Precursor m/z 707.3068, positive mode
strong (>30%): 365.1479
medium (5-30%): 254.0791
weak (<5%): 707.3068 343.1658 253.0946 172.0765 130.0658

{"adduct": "[2M+Na]+", "neutral_mass": "342.1580", "formula": "C19H22N2O4", "fragments": "365.1479 C19H22N2NaO4+; 254.0791 C13H13NNaO3+; 130.0658 C9H8N+", "smiles": "CC(=O)N1C=Cc2ccccc2C1CC(=O)NC1(C(=O)O)CCCC1", "name": "1-[2-(2-acetyl-1,2-dihydroisoquinolin-1-yl)acetamido]cyclopentane-1-carboxylic acid", "instrument": "Bruker timsTOF Pro 2", "collision_energy": "stepped 20/40/60 eV", "ccs": "266.1"}
